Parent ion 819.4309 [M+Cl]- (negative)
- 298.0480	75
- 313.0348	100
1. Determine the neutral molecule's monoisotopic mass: 784.4609
2. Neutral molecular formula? C41H68O14
3. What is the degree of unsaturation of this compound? 8
4. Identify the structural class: Lipids and lipid-like molecules / Steroids and steroid derivatives
5. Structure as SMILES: CC(C)(OC1OC(CO)C(O)C(O)C1O)C1CCC(C)(C2C(O)CC3(C)C4CC(O)C5C(C)(C)C(OC6OCC(O)C(O)C6O)CCC56CC46CCC23C)O1
6. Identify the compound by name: Isoastragaloside IV
7. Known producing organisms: Astragalus mongholicus, Astragalus membranaceus, Astragalus malacophyllus
8. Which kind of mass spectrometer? Orbitrap ID-X
9. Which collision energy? NCE 60%
